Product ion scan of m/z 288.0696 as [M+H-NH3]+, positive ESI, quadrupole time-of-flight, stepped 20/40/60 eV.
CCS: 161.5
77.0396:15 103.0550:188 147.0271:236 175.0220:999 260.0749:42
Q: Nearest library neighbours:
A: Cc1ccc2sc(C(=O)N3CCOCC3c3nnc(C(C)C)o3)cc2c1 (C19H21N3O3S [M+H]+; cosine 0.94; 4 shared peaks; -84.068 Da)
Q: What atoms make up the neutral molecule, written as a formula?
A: C15H16N2O3S
Q: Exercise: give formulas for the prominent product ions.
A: 260.0749 C14H14NO2S+; 175.0220 C10H7OS+; 147.0271 C9H7S+
Q: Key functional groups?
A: amide; benzene ring; morpholine; thiophene
Q: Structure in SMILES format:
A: Cc1ccc2sc(C(=O)N3CCOCC3C(N)=O)cc2c1
